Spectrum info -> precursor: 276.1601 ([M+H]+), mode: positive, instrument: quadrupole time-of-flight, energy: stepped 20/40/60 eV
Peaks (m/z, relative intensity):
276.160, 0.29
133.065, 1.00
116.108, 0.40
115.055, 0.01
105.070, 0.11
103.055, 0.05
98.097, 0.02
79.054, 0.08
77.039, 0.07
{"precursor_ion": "C16H22NO3+", "formula": "C16H21NO3", "groups": "amide; benzene ring; morpholine", "smiles": "CC1CN(C(=O)Cc2ccc3c(c2)CCO3)C(C)CO1"}
